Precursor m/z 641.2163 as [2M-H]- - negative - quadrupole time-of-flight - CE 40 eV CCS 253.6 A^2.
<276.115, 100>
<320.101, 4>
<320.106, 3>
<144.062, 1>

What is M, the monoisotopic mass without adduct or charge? 321.1113. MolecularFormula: C18H15N3O3. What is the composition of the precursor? C36H29N6O6-. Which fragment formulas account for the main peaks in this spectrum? 276.115 C17H14N3O-. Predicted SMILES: O=C(O)Cc1cccc(NC(=O)c2ccc(-n3ccnc3)cc2)c1.
